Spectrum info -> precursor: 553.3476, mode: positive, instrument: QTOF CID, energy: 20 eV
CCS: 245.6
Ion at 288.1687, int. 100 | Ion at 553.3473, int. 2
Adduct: [2M+Na]+
Formula: C14H23N3O2
Rdbe: 5
